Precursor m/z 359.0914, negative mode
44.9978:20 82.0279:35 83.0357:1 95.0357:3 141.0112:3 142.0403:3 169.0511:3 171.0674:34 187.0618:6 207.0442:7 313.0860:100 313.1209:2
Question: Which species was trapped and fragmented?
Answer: [M+HCOO]-
Question: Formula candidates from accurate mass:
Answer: C16H14F4O2 (+0.7 ppm), C16H15ClN4O (-0.8 ppm), C8H17Cl2FN8 (-1.7 ppm), C11H15ClF4N4 (+3.4 ppm), C12H16FN4O3P (-3.8 ppm); 30 CHNOPSFCl formulas within 5 ppm
Question: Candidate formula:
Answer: C16H15ClN4O
Question: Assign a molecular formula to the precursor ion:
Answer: C17H16ClN4O3-
Question: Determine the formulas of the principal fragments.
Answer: 313.0860 C16H14ClN4O-; 187.0618 C9H7N4O-; 171.0674 C9H7N4-; 95.0357 C3H3N4-; 82.0279 C2H2N4-
Question: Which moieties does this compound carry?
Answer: benzene ring; aryl chloride
Question: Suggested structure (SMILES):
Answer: c1(CNc2ncn[nH]2)ccccc1OCc1cccc(Cl)c1
Question: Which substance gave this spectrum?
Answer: N-{2-[(3-chlorobenzyl)oxy]benzyl}-1H-1,2,4-triazol-3-amine
Question: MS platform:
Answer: Orbitrap ID-X
Question: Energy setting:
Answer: NCE 15/20/60 merged
